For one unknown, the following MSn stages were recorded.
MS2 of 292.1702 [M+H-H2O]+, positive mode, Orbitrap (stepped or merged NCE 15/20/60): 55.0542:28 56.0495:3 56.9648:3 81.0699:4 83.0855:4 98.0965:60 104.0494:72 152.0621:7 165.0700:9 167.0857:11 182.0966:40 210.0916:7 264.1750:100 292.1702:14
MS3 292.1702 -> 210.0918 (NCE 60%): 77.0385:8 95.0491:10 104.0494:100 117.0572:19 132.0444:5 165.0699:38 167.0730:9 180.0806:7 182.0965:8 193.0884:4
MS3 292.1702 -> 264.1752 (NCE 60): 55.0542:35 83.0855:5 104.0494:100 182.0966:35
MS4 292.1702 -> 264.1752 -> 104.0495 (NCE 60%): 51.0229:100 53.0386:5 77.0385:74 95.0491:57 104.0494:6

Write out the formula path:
C20H22NO+ -(C6H10)-> C14H12NO+
C20H22NO+ -(CO)-> C19H22N+ -(C12H16)-> C7H6N+
FORMULA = C20H23NO2
NAME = Benzenamine, N-cyclohexyl-alpha-hydroxy-alpha-phenyl-
SMILES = O=C(NC1CCCCC1)C(O)(c1ccccc1)c1ccccc1
